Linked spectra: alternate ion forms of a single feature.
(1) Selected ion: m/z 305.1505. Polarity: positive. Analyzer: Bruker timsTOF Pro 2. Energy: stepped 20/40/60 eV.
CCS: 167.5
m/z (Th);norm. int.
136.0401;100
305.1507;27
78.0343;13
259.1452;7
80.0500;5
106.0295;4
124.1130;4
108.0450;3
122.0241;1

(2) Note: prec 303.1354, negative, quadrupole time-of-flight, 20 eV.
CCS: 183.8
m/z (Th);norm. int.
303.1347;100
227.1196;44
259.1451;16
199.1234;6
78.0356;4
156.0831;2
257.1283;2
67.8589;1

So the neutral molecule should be 304.1432 from 305.1505 as [M+H]+; 304.1427 from 303.1354 as [M-H]-.
Q: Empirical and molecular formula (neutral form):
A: C16H20N2O4
Q: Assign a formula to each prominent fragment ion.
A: from the [M+H]+ precursor, 259.1452 C15H19N2O2+; 136.0401 C7H6NO2+; 106.0295 C6H4NO+; 80.0500 C5H6N+; 78.0343 C5H4N+
Q: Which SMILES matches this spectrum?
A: COc1ncccc1C(=O)N1C(C(=O)O)CC2CCCCC21
Q: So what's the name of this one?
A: 1-(2-methoxypyridine-3-carbonyl)-octahydro-1H-indole-2-carboxylic acid
